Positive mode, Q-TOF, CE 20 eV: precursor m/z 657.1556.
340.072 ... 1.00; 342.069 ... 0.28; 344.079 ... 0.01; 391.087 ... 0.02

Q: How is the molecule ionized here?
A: [2M+Na]+
Q: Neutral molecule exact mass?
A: 317.0819
Q: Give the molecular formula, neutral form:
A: C17H16ClNO3
